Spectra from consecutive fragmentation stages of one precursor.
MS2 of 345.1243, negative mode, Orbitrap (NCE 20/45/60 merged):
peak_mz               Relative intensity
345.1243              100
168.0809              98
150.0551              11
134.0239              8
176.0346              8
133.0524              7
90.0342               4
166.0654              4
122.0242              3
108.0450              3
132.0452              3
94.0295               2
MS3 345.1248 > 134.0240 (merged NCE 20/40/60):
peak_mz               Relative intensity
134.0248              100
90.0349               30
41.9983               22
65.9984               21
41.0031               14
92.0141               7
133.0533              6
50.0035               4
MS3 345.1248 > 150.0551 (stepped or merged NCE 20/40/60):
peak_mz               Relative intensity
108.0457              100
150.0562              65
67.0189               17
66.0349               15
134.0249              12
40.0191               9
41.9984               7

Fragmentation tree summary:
C21H17N2O3- -(C14H13NO)-> C7H4NO2-
C21H17N2O3- -(C13H9NO)-> C8H8NO2-
Ionization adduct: [M-H]-. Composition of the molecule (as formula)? C21H18N2O3. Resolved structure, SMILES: CC(=O)Nc1cccc(OC(=O)N(c2ccccc2)c2ccccc2)c1.
